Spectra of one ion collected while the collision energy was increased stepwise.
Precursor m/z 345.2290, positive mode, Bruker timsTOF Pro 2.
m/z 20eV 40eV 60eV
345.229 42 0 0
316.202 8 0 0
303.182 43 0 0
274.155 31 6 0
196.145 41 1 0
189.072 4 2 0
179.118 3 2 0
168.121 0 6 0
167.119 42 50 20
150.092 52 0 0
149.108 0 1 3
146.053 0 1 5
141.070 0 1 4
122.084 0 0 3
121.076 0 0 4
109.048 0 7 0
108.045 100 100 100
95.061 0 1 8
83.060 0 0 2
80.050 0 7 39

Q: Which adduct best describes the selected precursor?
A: [M+H]+
Q: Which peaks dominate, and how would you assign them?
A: 303.182 C16H23N4O2+, 196.145 C10H18N3O+, 167.119 C9H15N2O+, 150.092 C9H12NO+, 108.045 C6H6NO+, 80.050 C5H6N+
Q: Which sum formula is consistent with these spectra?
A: C19H28N4O2
Q: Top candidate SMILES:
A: CC(C)Oc1ccc(CNCC2CCCOC2c2ccnn2C)cn1
Q: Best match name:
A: {[(2R,3S)-2-(1-methyl-1H-pyrazol-5-yl)oxan-3-yl]methyl}({[6-(propan-2-yloxy)pyridin-3-yl]methyl})amine
